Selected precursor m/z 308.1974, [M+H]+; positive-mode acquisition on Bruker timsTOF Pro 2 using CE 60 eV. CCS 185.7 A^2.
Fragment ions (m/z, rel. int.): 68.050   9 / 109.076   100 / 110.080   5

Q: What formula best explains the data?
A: C16H25N3O3
Q: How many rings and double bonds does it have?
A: 6
Q: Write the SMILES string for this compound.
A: Cc1n[nH]c(C)c1CC(=O)NC(CC1CCCCC1)C(=O)O
